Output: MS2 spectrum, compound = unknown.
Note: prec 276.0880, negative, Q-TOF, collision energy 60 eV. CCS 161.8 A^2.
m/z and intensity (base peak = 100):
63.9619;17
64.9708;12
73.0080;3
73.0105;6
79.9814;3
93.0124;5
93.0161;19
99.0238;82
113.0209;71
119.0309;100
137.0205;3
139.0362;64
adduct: [M-H]-
neutral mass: 277.0948
precursor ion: C12H16F2NO2S-
fragments: 139.0362 C8H5F2-, 113.0209 C6H3F2-, 99.0238 C8H3-
formula: C12H17F2NO2S
rdbe: 4
groups: sulfonamide; benzene ring; aryl fluoride
smiles: CCCS(=O)(=O)NCC(C)c1ccc(F)c(F)c1
